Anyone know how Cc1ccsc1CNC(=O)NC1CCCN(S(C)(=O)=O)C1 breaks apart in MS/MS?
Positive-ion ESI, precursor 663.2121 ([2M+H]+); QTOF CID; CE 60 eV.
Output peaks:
111.0265 1000 "C6H7S+"
162.0587 747 "C6H12NO2S+"
234.0902 75 "C8H16N3O3S+"
113.0223 48
207.0584 37 "C10H11N2OS+"
Ion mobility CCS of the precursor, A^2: 239.3
